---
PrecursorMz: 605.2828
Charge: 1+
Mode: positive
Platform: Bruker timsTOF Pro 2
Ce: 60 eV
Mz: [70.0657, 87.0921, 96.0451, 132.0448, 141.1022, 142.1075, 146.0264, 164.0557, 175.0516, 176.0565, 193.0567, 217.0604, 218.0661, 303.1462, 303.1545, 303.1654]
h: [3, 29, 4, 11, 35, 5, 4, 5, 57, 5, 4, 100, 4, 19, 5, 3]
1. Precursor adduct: [2M+H]+
2. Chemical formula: C15H18N4O3
3. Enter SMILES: NC1CCN(C(=O)CCn2c(=O)[nH]c(=O)c3ccccc32)C1
